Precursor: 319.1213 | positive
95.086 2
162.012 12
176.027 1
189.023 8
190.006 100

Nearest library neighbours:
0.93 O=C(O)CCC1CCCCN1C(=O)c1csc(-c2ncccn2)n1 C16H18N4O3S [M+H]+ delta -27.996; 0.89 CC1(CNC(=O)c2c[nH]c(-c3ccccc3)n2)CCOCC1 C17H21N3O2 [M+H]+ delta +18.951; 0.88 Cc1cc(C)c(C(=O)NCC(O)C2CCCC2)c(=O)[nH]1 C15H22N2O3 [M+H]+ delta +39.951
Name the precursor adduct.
[M+H]+
Monoisotopic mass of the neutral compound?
318.1135
Formula:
C17H19ClN2O2
Name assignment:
5-chloro-N-{[1-(hydroxymethyl)cyclopentyl]methyl}quinoline-8-carboxamide
Deduced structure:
O=C(NCC1(CO)CCCC1)c1ccc(Cl)c2cccnc12
MS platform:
Bruker timsTOF Pro 2
Which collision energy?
40 eV
CCS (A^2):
174.3
